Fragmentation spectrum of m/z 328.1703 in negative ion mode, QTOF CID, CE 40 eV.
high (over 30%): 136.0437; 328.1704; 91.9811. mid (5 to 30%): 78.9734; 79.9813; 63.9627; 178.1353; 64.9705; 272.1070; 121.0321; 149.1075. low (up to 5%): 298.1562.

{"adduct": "[M-H]-", "formula": "C15H27N3O3S", "smiles": "Cc1nn(C)c(C)c1C1OCCC1CNS(=O)(=O)CC(C)C"}
